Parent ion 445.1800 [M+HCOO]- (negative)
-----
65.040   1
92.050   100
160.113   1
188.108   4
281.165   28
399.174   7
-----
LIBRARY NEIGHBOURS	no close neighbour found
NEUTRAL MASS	400.1821
CANDIDATE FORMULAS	C22H28N2O3S (-0.7 ppm), C15H34ClN4O2PS (-2.7 ppm), C16H34Cl2N4OS (-3.1 ppm); 52 CHNOPSFCl formulas within 5 ppm
FORMULA	C22H28N2O3S
FRAGMENTS	399.174 C22H27N2O3S-; 281.165 C18H21N2O-; 92.050 C6H6N-
RDBE	10
NAME	1-(4-tert-butylbenzyl)-1-(1,1-dioxidotetrahydrothiophen-3-yl)-3-phenylurea
SMILES	CC(C)(C)c1ccc(CN(C(=O)Nc2ccccc2)C2CCS(=O)(=O)C2)cc1
INSTRUMENT	Orbitrap ID-X, MSn scans merged into one pseudo-MS2
COLLISION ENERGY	stepped or merged NCE 15/20/40/60
